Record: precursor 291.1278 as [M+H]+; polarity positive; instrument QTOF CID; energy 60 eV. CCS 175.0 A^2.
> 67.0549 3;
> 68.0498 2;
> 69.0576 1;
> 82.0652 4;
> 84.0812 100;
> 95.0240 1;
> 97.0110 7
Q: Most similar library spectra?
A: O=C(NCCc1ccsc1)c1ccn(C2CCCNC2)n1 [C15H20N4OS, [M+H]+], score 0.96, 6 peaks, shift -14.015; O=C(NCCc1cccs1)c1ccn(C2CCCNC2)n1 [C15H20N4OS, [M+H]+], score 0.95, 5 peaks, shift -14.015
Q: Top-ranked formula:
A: C14H18N4OS
Q: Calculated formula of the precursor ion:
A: C14H19N4OS+
Q: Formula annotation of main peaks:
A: 97.0110 C5H5S+; 84.0812 C5H10N+; 82.0652 C5H8N+
Q: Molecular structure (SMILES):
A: O=C(NCc1ccsc1)c1ccn(C2CCCNC2)n1
Q: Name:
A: 1-(piperidin-3-yl)-N-[(thiophen-3-yl)methyl]-1H-pyrazole-3-carboxamide
